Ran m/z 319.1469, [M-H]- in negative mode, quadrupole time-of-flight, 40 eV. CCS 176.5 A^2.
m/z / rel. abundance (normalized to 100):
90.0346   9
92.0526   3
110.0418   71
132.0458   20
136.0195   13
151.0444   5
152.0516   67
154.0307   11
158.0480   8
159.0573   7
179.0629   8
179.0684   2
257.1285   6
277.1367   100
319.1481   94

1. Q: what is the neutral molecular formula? C17H21FN2O3
2. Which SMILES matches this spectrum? CC(=O)Nc1ccc(F)c(C(=O)N2CCOC3CCCCC32)c1
